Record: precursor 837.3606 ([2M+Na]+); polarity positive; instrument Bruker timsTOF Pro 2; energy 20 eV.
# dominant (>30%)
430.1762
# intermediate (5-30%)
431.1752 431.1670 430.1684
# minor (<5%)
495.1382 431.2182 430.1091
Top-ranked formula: C23H25N3O4. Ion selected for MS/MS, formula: C46H50N6NaO8+.
